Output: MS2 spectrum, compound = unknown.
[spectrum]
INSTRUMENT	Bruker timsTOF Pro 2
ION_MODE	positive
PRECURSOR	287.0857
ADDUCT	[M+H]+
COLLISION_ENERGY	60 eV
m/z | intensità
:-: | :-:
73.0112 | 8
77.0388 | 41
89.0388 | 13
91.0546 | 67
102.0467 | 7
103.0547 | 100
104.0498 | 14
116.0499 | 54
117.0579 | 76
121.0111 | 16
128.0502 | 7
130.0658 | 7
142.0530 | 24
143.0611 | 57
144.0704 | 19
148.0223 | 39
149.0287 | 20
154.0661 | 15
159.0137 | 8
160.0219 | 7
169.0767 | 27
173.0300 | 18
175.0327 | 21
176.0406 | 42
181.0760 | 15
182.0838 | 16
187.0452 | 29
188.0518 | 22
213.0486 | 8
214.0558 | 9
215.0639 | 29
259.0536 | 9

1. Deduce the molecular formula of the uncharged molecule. C15H14N2O2S
2. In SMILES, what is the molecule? CCOC(=O)c1sc2nc(-c3ccccc3)cn2c1C
3. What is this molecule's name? ethyl 3-methyl-6-phenylimidazo[2,1-b][1,3]thiazole-2-carboxylate
